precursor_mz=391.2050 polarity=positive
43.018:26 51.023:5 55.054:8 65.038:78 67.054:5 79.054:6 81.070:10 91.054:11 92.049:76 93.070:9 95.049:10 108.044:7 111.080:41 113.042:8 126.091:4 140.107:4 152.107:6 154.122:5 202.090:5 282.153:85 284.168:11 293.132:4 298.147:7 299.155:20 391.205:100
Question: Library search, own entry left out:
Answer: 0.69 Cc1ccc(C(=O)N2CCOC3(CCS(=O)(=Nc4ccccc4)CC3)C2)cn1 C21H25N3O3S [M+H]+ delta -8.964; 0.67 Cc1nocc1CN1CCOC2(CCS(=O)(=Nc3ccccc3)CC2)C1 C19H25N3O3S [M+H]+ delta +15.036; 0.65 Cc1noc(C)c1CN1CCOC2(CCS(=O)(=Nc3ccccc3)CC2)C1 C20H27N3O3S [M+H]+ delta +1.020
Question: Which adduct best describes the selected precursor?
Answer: [M+H]+
Question: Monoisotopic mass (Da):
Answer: 390.1977
Question: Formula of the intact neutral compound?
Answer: C21H30N2O3S
Question: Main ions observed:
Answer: 282.153 C15H24NO2S+; 111.080 C7H11O+; 95.049 C6H7O+; 92.049 C6H6N+; 91.054 C7H7+; 81.070 C6H9+; 65.038 C5H5+; 43.018 C2H3O+
Question: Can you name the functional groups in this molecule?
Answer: tertiary amine; benzene ring; morpholine
Question: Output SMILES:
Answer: CC12CC(CN3CCOC4(CCS(=O)(=Nc5ccccc5)CC4)C3)(CO1)C2
Question: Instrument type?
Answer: Orbitrap ID-X, MSn scans merged into one pseudo-MS2
Question: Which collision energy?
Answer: stepped or merged NCE 20/40/45/60
